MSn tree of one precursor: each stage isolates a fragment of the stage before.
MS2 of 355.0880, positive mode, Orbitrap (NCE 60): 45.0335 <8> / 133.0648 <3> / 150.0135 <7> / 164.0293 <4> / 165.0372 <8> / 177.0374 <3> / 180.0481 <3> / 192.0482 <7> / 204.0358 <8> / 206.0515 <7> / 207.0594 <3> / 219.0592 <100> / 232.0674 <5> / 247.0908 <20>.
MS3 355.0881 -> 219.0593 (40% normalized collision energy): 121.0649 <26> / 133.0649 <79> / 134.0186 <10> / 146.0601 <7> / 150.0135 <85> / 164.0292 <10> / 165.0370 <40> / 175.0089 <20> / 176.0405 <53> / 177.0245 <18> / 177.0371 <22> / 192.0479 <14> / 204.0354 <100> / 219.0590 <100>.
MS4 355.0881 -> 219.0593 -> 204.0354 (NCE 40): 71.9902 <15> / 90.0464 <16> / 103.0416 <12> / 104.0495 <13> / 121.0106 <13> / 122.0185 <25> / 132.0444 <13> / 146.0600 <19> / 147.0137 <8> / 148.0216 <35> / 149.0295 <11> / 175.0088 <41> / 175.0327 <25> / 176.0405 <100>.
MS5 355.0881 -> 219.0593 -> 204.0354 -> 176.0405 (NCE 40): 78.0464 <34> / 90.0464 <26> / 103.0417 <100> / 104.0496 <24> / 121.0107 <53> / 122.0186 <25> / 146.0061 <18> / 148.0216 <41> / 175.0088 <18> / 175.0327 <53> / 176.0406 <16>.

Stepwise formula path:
C16H20ClN2O3S+ -(C5H9ClO2)-> C11H11N2OS+ -(CH3)-> C10H8N2OS+ -(CO)-> C9H8N2S+
Question: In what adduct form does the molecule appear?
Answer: [M+H]+
Question: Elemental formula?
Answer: C16H19ClN2O3S
Question: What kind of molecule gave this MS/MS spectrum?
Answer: Anisoles
Question: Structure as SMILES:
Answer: COCCCN(C(=O)CCl)c1nc(-c2ccc(OC)cc2)cs1
